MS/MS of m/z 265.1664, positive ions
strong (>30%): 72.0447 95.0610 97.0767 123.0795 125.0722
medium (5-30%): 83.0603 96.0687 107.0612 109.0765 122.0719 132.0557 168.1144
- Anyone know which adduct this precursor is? [M+H]+
- Neutral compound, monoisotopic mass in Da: 264.1586
- Possible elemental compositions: C13H20N4O2 (+1.9 ppm), C11H25N2O3P (-4.4 ppm), C8H21ClN8 (+5.1 ppm); 7 CHNOPSFCl formulas within 10 ppm
- Composition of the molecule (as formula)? C13H20N4O2
- Key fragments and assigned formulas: 97.0767 C5H9N2+, 95.0610 C5H7N2+, 72.0447 C3H6NO+
- Which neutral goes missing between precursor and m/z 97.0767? C8H12N2O2
- Functional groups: urea, morpholine, pyrazole
- Compound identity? 2-(1-methyl-1H-pyrazol-5-yl)-N-(2-methylprop-2-en-1-yl)morpholine-4-carboxamide
- Proposed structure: C=C(C)CNC(=O)N1CCOC(c2ccnn2C)C1
- Instrument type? Bruker timsTOF Pro 2
- Which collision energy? 40 eV
- CCS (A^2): 164.6
